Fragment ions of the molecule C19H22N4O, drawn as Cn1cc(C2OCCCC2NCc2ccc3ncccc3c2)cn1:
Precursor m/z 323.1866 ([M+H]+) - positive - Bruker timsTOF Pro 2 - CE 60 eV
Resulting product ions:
peaks = [(89.0392,2),(95.0608,2,"C5H7N2+"),(115.0548,31),(116.0518,14,"C8H6N+"),(130.0664,2,"C9H8N+"),(140.0502,2,"C10H6N+"),(141.0579,37,"C10H7N+"),(142.0658,100,"C10H8N+")]
CCS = 177.5
